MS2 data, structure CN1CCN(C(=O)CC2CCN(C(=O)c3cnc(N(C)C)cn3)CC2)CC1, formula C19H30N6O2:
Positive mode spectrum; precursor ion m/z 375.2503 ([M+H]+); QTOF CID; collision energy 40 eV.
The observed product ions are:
150.067 100 C7H8N3O+
122.072 26 C6H8N3+
101.108 3 C5H13N2+
95.061 39 C5H7N2+
80.037 5 C4H4N2+
Ion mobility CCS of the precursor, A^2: 188.6
